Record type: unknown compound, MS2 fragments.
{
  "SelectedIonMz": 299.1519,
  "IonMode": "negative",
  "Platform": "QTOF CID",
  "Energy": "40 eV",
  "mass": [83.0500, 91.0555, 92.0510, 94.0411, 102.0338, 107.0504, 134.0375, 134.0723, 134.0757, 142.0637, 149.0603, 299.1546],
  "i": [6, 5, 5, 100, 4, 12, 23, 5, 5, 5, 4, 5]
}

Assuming [M-H]-, subtracting the adduct gives 299.1519 + 1.0073 = 300.1592 Da for the neutral.
For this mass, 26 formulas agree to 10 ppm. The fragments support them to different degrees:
C16H20N4O2 +1.8 ppm, 100%
C13H21FN4O3 -2.0 ppm, 100%
C14H25N2O3P -3.7 ppm, 100%
C15H24O6 +6.3 ppm, 97%
C13H24N4O2S -9.4 ppm, 100%
Equal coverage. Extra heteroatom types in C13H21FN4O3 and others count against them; C16H20N4O2 stands (+1.8 ppm, RDBE 9).
Breaking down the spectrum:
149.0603 C9H9O2-, loss of C7H10N4
134.0723 C7H8N3-, loss of C9H11NO2
107.0504 C7H7O-, loss of C9H12N4O
94.0411 C4H4N3-, loss of C12H15NO2
91.0555 C7H7-, loss of C9H12N4O2
Bond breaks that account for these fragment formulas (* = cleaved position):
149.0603 *Cc1ccc(C(=O)OC)cc1
134.0723 *CCCCC(*)c1nnc[nH]1
107.0504 *C(=O)c1ccc(*)cc1
94.0411 *CC(*)c1nnc[nH]1
The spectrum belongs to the C16H20N4O2 compound c1cc(C(=O)OC)ccc1CN1CCCCC1c1nnc[nH]1.
